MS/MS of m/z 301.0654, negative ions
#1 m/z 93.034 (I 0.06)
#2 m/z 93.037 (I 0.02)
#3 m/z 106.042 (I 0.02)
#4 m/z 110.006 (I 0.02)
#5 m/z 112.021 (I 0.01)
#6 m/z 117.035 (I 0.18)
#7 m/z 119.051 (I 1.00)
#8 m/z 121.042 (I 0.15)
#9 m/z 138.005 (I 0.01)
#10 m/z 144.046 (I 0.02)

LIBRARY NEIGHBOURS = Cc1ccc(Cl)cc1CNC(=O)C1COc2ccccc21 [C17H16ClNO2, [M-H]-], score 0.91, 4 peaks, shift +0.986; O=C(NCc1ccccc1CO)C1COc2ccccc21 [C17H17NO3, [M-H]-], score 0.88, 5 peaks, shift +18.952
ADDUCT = [M-H]-
FORMULA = C15H14N2O3S
FRAGMENTS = 119.051 C8H7O-; 117.035 C8H5O-; 93.034 C6H5O-
GROUPS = amide; benzene ring; thiophene
SMILES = Cc1cc(C(N)=O)c(NC(=O)C2Cc3ccccc3O2)s1
NAME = N-(3-carbamoyl-5-methylthiophen-2-yl)-2,3-dihydro-1-benzofuran-2-carboxamide
INSTRUMENT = Bruker timsTOF Pro 2
COLLISION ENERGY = 60 eV
CCS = 171.0
